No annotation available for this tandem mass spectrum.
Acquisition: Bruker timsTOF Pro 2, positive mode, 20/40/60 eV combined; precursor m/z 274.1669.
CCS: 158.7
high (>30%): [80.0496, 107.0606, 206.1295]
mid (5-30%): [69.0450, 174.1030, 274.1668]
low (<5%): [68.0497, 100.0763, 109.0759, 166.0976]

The [M+H]+ assignment implies a neutral mass of 274.1669 - 1.0073 = 273.1596 Da.
The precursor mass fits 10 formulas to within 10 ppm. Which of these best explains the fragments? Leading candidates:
C11H20FN5O2 -1.8 ppm, 47%
C14H19N5O +2.4 ppm, 100%
C12H24N3O2P -3.6 ppm, 47%
C13H24ClN3O -4.3 ppm, 22%
C11H23N5OS -9.9 ppm, 47%
On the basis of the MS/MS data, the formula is C14H19N5O (+2.4 ppm; 8 rings and double bonds).
Product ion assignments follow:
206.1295 C11H16N3O+, loss of C3H4N2
174.1030 C10H12N3+, loss of C4H8N2O
166.0976 C8H12N3O+, loss of C6H8N2
107.0606 C6H7N2+, loss of C8H13N3O
80.0496 C5H6N+, loss of C9H14N4O
69.0450 C3H5N2+, loss of C11H15N3O
68.0497 C4H6N+, loss of C10H14N4O
Fragments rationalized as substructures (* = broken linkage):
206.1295 *C1CC(OC)CN1Cc1cnc(C)nc1
174.1030 *C1CC(*)N(Cc2cnc(C)nc2)C1
166.0976 *N1CC(OC)CC1c1ncc[nH]1
107.0606 *Cc1cnc(C)nc1
Confirmed: COC1CC(c2ncc[nH]2)N(Cc2cnc(C)nc2)C1 (C14H19N5O).
Remember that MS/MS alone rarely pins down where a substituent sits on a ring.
